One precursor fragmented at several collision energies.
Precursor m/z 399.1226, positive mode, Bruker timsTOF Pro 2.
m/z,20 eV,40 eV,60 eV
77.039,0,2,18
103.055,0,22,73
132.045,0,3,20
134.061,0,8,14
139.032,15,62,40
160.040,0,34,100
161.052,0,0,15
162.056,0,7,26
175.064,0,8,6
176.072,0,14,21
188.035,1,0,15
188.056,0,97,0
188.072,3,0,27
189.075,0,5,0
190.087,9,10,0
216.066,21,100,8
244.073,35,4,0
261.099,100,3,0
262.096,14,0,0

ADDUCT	[M+H]+
FRAGMENTS	139.032 C8H8Cl+; 134.061 C8H8NO+; 132.045 C8H6NO+; 103.055 C8H7+; 77.039 C6H5+
FORMULA	C20H19ClN4O3
SMILES	Cc1c(C(=O)NC(C)c2cccc(Cl)c2)nnn1-c1ccc2c(c1)OCCO2
